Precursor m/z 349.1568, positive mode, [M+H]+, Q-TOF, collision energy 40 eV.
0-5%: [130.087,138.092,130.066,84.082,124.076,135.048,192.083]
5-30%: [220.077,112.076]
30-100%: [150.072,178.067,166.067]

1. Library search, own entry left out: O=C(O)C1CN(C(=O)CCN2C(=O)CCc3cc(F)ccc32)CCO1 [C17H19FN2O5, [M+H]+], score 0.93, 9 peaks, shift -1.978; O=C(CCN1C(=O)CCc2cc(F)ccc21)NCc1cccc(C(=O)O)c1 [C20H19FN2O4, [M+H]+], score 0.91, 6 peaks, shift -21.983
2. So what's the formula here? C18H21FN2O4
3. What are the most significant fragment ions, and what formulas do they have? 178.067 C10H9FNO+; 166.067 C9H9FNO+; 150.072 C9H9FN+
4. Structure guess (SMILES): O=C(O)C1CCCN(C(=O)CCN2C(=O)CCc3cc(F)ccc32)C1
